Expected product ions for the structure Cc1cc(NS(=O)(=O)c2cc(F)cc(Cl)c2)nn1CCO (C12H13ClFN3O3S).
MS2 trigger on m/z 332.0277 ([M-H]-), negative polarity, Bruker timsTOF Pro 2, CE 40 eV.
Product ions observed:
large, > 30 %: 223.0318, 207.9647 [C6H4ClFNO2S-], 192.9533 [C6H3ClFO2S-], 144.0023, 128.9917 [C6H3ClF-] | medium, 5–30 %: 332.0273 [C12H12ClFN3O3S-], 288.0019 [C10H8ClFN3O2S-], 285.9856 [C10H6ClFN3O2S-], 222.0248, 140.0827 [C6H10N3O-] | small, ≤ 5 %: 236.0393, 232.9600
